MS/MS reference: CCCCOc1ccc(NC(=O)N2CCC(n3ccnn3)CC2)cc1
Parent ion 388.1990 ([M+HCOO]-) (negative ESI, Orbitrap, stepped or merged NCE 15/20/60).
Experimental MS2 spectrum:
    44.9976 = 12
    68.0248 = 22 (C2H2N3-)
    118.0292 = 5 (C7H4NO-)
    123.0920 = 4
    134.0240 = 28
    172.0759 = 5
    241.1085 = 8 (C13H13N4O-)
    285.1225 = 7
    342.1936 = 100 (C18H24N5O2-)
